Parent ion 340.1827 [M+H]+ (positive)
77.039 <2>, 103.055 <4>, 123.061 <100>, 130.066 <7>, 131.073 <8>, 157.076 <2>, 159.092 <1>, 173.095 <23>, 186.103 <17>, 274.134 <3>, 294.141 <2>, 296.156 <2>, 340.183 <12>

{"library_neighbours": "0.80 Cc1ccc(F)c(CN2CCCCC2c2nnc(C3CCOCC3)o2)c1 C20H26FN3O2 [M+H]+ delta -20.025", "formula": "C20H22FN3O", "fragments": "186.103 C11H12N3+; 123.061 C8H8F+; 103.055 C8H7+", "rdbe": "11", "groups": "alcohol, benzene ring, pyrazole, aryl fluoride", "smiles": "c1ccc(-c2cc(NCc3cccc(C)c3F)n(CCO)n2)c(C)c1", "instrument": "Bruker timsTOF Pro 2", "collision_energy": "40 eV", "ccs": "186.2"}
